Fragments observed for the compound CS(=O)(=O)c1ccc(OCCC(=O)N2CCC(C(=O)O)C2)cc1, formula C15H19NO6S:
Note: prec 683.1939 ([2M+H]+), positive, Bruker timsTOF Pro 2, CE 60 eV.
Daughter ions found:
above 30% of base peak: 98.0606 [C5H8NO+] / 116.0711 [C5H10NO2+] / 152.0711 [C8H10NO2+] / 170.0824 [C8H12NO3+] / 342.1003 [C15H20NO6S+] | 5-30%: 142.0520 / 149.0605 [C9H9O2+] / 185.0269 [C8H9O3S+] / 227.0376 [C10H11O4S+] / 296.0948 [C14H18NO4S+] | below 5%: 70.0659 [C4H8N+] / 148.0523 [C9H8O2+] / 215.0975 / 216.0994
